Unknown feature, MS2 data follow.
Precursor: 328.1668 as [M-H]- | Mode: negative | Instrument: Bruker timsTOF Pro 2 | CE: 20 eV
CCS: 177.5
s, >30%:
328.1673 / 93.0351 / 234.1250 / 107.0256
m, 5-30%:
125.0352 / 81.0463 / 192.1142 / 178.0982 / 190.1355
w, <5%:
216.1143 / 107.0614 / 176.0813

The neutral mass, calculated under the [M-H]- assumption, is 328.1668 + 1.0073 = 329.1741 Da.
Of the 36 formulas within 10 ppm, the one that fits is C18H23N3O3 (+0.4 ppm, RDBE 9).
Major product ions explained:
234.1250 C12H16N3O2-, loss of C6H6O
216.1143 C12H14N3O-, loss of C6H8O2
192.1142 C10H14N3O-, loss of C8H8O2
190.1355 C11H16N3-, loss of C7H6O3
178.0982 C9H12N3O-, loss of C9H10O2
107.0256 C5H3N2O-, loss of C13H19NO2
93.0351 C6H5O-, loss of C12H17N3O2
81.0463 C4H5N2-, loss of C14H17NO3
Give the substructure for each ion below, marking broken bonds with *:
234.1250 *CC1CN(C(=O)Cc2ccn[nH]2)CC(C)(C)O1
192.1142 *CN(CC(*)(C)C)C(=O)Cc1ccn[nH]1
178.0982 *N(CC(*)(C)C)C(=O)Cc1ccn[nH]1
107.0256 *C(=O)Cc1ccn[nH]1
Compound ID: 1-[2,2-dimethyl-6-(phenoxymethyl)morpholin-4-yl]-2-(1H-pyrazol-5-yl)ethan-1-one; molecular formula C18H23N3O3; SMILES CC1(C)CN(C(=O)Cc2ccn[nH]2)CC(COc2ccccc2)O1
